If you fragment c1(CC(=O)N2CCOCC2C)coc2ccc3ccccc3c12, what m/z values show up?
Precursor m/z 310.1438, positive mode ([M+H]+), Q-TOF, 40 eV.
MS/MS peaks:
- 70.0288=23%
- 72.0444=9%
- 84.0804=2%
- 102.0917=32%
- 128.0709=3%
- 152.0627=5%
- 153.0704=24%
- 181.0654=100%
